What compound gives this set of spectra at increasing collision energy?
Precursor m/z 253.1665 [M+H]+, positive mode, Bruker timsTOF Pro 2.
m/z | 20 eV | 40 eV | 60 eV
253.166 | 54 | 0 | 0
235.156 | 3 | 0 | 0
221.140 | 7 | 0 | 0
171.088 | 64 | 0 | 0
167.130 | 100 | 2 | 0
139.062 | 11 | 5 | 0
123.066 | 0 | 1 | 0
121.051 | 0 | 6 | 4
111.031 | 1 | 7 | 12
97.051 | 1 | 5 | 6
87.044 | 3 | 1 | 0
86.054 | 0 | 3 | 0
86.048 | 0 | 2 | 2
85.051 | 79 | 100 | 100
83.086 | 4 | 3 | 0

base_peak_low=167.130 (C8H15N4+); base_peak_high=85.051 (C2H5N4+)
What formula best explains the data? C12H20N4O2. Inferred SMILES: C(CC(=O)Nc1ncn(C2CCCCC2)n1)OC.
